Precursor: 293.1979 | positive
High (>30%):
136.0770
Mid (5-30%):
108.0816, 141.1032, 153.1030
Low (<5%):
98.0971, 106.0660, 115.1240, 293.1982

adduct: [M+H]+
neutral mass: 292.1899
formula: C15H24N4O2
precursor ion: C15H25N4O2+
fragments: 153.1030 C8H13N2O+; 141.1032 C7H13N2O+; 136.0770 C8H10NO+
smiles: C1CCC(CNC(=O)NCc2ccc(C)n(C)c2=O)CN1
name: 3-[(1,6-dimethyl-2-oxo-1,2-dihydropyridin-3-yl)methyl]-1-[(piperidin-3-yl)methyl]urea
instrument: Bruker timsTOF Pro 2
collision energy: 20/40/60 eV combined
ccs: 169.4
